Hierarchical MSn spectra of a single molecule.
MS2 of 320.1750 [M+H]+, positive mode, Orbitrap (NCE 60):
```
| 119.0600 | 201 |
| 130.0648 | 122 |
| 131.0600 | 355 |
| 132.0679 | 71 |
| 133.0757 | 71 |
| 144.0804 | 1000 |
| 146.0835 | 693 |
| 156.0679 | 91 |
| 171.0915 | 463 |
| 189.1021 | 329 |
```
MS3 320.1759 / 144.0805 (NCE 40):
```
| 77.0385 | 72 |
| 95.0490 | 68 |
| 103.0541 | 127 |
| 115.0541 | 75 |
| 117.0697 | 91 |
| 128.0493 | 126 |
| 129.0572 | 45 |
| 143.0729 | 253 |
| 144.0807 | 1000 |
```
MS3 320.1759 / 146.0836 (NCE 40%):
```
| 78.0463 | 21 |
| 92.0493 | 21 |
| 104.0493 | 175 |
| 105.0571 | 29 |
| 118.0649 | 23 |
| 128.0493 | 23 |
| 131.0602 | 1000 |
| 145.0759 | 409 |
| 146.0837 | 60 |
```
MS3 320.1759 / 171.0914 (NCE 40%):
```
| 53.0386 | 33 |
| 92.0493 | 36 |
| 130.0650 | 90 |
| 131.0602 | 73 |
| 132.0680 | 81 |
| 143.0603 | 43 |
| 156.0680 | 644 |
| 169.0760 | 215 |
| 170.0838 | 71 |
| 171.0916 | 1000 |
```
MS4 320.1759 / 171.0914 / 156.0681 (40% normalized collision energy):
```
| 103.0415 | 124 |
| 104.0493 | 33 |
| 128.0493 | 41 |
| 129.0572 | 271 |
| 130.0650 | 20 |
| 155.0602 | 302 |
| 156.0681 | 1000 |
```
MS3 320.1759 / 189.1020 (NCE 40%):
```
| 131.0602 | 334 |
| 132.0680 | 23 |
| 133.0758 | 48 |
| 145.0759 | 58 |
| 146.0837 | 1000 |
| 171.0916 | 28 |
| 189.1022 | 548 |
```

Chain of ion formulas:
C20H22N3O+, minus C10H12N2O gives C10H10N+
C20H22N3O+, minus C11H12NO gives C9H10N2+
C20H22N3O+, minus C9H11NO gives C11H11N2+, minus CH3 gives C10H8N2+
C20H22N3O+, minus C9H9N gives C11H13N2O+
Formula: C20H21N3O
Smiles: Cc1[nH]c2ccccc2c1Cc1nc2ccccc2n1CC(C)O
